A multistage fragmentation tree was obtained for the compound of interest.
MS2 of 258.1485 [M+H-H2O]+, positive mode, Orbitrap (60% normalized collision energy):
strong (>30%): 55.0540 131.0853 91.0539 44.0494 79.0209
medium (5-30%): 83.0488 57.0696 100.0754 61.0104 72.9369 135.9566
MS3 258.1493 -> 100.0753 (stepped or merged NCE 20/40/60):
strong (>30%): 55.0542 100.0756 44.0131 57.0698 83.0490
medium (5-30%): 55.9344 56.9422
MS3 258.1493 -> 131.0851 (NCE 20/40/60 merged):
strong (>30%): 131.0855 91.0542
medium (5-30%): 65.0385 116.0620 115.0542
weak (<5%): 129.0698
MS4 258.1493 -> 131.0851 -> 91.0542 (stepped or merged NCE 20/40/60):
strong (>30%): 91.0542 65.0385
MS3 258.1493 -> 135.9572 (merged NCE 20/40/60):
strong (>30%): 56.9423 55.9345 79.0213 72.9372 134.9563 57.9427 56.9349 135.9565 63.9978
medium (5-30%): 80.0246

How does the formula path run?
C16H20NO2+ -(C11H10O)-> C5H10NO+
C16H20NO2+ -(C6H9NO2)-> C10H11+ -(C3H4)-> C7H7+
Formula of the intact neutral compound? C16H21NO3. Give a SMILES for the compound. CC(NC(=O)C1CCc2ccccc2C1)C(C)C(=O)O.
